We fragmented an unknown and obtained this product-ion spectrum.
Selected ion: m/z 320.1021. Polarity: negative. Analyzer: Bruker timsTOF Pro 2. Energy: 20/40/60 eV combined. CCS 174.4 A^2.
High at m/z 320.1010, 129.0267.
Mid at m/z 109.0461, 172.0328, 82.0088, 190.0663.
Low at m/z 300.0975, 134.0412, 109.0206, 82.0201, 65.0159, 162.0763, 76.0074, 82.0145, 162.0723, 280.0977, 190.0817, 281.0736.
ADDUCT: [M-H]-
FRAGMENTS: 300.0975 C16H12F2N3O-, 172.0328 C6H4F2N3O-, 129.0267 C5H3F2N2-, 109.0461 C7H6F-
NEUTRAL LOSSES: FH (hydrogen fluoride) to 300.0975
FORMULA: C16H14F3N3O
SMILES: O=C(NC1CCCc2cc(F)ccc21)c1cc(C(F)F)ncn1
